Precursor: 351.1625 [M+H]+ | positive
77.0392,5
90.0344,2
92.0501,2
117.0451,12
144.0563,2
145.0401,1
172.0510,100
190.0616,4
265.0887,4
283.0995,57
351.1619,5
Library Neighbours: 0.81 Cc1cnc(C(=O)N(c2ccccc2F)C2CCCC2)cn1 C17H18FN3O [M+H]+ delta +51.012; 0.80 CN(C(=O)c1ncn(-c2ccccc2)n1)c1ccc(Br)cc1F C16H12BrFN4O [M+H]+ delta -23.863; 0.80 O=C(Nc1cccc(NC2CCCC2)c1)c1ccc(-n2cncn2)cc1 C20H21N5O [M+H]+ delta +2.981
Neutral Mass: 350.1543
Formula: C20H19FN4O
Fragments: 283.0995 C15H12FN4O+, 265.0887 C15H10FN4+, 172.0510 C9H6N3O+
Smiles: C1CCC(N(C(=O)c2ncn(-c3ccccc3)n2)c2cccc(F)c2)C1
Name: N-cyclopentyl-N-(3-fluorophenyl)-1-phenyl-1H-1,2,4-triazole-3-carboxamide
Instrument: Bruker timsTOF Pro 2
Collision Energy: stepped 20/40/60 eV
Ccs: 181.1
